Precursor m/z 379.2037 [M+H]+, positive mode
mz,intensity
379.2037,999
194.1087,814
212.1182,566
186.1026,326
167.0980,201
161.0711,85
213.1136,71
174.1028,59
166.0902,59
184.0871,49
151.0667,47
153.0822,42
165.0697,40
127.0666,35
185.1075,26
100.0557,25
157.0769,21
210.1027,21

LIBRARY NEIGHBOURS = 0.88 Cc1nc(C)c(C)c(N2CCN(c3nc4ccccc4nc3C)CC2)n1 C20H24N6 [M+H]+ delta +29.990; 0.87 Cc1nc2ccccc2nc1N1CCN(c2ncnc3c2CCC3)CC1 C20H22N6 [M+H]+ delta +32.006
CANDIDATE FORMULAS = C17H28F2N2O5 (-0.5 ppm), C21H23FN6 (-1.1 ppm), C15H31ClN6OS (-1.1 ppm); 32 CHNOPSFCl formulas within 5 ppm
FORMULA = C21H23FN6
PRECURSOR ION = C21H24FN6+
FRAGMENTS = 212.1182 C13H14N3+, 194.1087 C10H13FN3+, 186.1026 C11H12N3+
SMILES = Cc1nc(C2CC2)nc(N2CCN(c3nc4c(cc3C#N)CCC4)CC2)c1F
INSTRUMENT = Orbitrap ID-X
COLLISION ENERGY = NCE 20/45/60 merged
